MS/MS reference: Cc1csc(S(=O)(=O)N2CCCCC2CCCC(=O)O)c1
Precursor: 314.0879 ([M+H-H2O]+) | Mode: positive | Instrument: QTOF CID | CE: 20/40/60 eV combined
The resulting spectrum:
(85.011 18) (C4H5S+); (96.081 3) (C6H10N+); (97.011 26) (C5H5S+); (113.006 40); (124.113 2) (C8H14N+); (152.108 19) (C9H14NO+); (160.973 100) (C5H5O2S2+); (314.089 58) (C14H20NO3S2+)
CCS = 167.8
